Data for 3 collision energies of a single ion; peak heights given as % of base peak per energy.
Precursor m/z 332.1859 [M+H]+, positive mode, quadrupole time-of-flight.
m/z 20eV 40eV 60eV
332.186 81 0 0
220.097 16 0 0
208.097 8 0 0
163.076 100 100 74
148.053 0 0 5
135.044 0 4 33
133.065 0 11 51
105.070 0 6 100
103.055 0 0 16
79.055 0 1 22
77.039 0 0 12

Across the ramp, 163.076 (C10H11O2+) is the base peak at the low end and 105.070 (C8H9+) at the high end.
What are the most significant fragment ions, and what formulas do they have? 220.097 C12H14NO3+, 163.076 C10H11O2+, 135.044 C8H7O2+, 133.065 C9H9O+, 105.070 C8H9+, 103.055 C8H7+, 79.055 C6H7+, 77.039 C6H5+. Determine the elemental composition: C19H25NO4. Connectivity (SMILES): CC(C)(C(=O)NCC12CCCC1OCC2)c1ccc2c(c1)OCO2. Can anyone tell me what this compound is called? rac-N-{[(3aR,6aR)-hexahydro-2H-cyclopenta[b]furan-3a-yl]methyl}-2-(1,3-dioxaindan-5-yl)-2-methylpropanamide.
